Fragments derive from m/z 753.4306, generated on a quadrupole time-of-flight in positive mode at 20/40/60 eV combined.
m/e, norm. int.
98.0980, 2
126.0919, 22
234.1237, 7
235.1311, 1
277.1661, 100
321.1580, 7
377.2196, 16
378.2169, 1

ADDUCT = [2M+H]+
FORMULA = C19H28N4O4
GROUPS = amide; urea; carbamate; benzene ring; piperidine
SMILES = CC1C(C(=O)Nc2cccc(NC(N)=O)c2)CCCN1C(=O)OC(C)(C)C
NAME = tert-butyl (2R,3R)-3-{[3-(carbamoylamino)phenyl]carbamoyl}-2-methylpiperidine-1-carboxylate
